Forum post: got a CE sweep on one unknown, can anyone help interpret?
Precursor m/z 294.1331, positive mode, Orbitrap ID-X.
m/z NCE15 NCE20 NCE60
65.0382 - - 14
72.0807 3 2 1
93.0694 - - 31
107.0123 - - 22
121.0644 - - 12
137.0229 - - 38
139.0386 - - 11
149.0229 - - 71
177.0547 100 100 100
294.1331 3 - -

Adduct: [M+H]+
Fragments: 177.0547 C10H9O3+, 149.0229 C8H5O3+, 137.0229 C7H5O3+, 121.0644 C8H9O+, 107.0123 C6H3O2+, 93.0694 C7H9+, 65.0382 C5H5+
Formula: C15H19NO5
Smiles: CC(C)C(NC(=O)c1ccc2c(c1)OCCCO2)C(=O)O
